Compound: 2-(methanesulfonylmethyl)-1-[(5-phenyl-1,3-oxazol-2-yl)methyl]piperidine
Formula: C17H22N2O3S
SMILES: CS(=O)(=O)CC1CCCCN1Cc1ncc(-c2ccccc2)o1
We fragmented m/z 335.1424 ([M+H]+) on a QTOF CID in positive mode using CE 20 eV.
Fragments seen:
# TALL [>30%]
158.0609 [C10H8NO+]	335.1427 [C17H23N2O3S+]
# MEDIUM [5-30%]
103.0551	190.0908 [C8H16NO2S+]
